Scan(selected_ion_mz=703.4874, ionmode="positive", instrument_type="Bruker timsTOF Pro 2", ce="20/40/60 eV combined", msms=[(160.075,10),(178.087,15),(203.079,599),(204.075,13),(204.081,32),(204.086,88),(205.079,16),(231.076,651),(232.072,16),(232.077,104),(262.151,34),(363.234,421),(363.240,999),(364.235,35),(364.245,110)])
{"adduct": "[2M+Na]+", "formula": "C17H32N4O3", "smiles": "CCCNC(=O)NC(=O)CNC1(C(=O)N(CC)CC)CCCCC1"}
